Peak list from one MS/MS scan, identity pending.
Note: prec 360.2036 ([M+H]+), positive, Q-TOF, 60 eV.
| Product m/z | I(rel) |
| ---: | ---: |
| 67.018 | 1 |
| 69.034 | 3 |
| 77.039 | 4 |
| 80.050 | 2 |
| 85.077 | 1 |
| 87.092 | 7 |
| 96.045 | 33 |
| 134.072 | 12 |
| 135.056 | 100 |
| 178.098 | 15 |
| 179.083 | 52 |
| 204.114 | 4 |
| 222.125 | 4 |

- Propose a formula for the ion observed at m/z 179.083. C9H11N2O2+
- Lost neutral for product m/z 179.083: C9H15N3O
- what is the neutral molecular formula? C18H25N5O3
- What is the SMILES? C(=O)(c1n[nH]c2c1CC(C)OC2C)N1CCN(Cc2ncoc2C)CC1
